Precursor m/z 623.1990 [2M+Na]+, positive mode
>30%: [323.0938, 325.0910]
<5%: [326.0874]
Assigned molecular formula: C14H18ClFN2O2. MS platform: Bruker timsTOF Pro 2. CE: stepped 20/40/60 eV. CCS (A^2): 235.4.
